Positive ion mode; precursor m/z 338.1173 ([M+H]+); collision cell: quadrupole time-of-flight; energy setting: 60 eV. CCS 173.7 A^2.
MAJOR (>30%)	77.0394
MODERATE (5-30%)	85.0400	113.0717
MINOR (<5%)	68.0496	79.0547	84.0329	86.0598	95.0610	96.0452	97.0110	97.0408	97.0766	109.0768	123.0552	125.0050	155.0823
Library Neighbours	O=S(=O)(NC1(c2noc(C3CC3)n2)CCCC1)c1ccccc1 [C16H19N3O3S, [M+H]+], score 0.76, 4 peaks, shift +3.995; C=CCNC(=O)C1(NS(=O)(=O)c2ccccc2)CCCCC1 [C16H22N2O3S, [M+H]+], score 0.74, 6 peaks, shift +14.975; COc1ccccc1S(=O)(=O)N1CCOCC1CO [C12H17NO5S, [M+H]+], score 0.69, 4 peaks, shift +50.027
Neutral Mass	337.1096
Formula	C15H19N3O4S
Diagnostic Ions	77.0394 = phenyl
Smiles	CCn1cc(OC2CN(S(=O)(=O)c3ccccc3)CC2O)cn1
